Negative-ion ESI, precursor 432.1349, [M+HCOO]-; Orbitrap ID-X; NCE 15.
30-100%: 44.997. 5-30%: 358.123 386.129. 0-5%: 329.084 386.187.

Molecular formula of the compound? C18H21N5O3S. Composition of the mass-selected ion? C19H22N5O5S-. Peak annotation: 386.129 C18H20N5O3S-. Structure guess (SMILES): CCNC(=O)Cn1cc(-c2csc(-c3ccc(OCC)c(OC)c3)n2)nn1.
